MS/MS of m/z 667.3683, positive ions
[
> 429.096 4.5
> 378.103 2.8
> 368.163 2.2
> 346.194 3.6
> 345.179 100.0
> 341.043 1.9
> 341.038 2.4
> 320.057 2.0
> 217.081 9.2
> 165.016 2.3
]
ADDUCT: [2M+Na]+
FORMULA: C17H26N2O4
FRAGMENTS: 345.179 C17H26N2NaO4+
RDBE: 6
SMILES: COc1ccc(OC(C)CNC(=O)N2CCCC(C)(O)C2)cc1
INSTRUMENT: Bruker timsTOF Pro 2
COLLISION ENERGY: stepped 20/40/60 eV
CCS: 241.7
